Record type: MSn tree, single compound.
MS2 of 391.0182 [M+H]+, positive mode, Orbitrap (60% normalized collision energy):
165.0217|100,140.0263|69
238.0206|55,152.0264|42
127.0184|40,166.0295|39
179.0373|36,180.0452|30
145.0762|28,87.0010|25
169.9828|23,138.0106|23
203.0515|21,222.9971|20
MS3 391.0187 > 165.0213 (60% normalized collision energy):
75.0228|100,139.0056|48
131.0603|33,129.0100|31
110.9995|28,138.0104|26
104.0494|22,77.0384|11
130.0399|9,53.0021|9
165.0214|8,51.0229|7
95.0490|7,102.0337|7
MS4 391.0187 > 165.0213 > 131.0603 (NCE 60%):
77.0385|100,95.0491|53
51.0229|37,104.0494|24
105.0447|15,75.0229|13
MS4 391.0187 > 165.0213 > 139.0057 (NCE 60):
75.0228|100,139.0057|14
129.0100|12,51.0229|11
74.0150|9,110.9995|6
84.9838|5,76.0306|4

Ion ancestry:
C17H13Cl2N4OS+ -(C9H7ClN2OS)-> C8H6ClN2+ -(C2H2)-> C6H4ClN2+
State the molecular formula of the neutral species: C17H12Cl2N4OS. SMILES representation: O=C1CN2NC(=S)N(c3ccc(Cl)cc3)C2=CN1c1ccc(Cl)cc1. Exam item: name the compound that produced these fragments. 1,7-bis(4-chlorophenyl)-2-thioxo-1,2,3,7-tetrahydro[1,2,4]triazolo[1,5-a]pyrazin-6(5H)-one.
